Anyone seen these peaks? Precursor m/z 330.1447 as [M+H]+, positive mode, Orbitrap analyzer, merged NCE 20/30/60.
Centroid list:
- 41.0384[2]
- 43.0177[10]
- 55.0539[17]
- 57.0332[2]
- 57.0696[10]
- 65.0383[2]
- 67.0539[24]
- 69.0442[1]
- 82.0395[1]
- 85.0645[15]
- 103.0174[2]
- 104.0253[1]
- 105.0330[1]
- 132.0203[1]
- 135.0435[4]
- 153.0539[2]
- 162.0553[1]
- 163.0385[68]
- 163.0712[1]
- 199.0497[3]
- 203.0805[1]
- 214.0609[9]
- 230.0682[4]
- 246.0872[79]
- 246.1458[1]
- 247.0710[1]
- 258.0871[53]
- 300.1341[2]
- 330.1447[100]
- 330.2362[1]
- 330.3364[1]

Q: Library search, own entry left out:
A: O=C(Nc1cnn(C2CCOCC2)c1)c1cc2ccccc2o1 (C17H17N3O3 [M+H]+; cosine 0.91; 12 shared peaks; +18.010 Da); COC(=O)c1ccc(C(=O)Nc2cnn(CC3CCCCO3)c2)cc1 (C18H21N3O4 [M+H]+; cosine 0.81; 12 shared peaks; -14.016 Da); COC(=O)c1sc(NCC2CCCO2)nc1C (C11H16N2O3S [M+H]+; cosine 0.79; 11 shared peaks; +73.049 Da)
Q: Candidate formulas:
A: C17H19N3O4 (-0.4 ppm), C17H25ClFNS (-1.8 ppm), C13H23F3NO3P (+2.0 ppm), C12H20ClN7O2 (+2.2 ppm), C12H22F3N3O2S (-3.2 ppm); 24 CHNOPSFCl formulas within 5 ppm
Q: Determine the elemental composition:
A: C17H19N3O4
Q: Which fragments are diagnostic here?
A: 57.0696 = butyl cation
Q: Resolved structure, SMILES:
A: COC(=O)c1ccc(C(=O)Nc2cnn(C3CCOCC3)c2)cc1
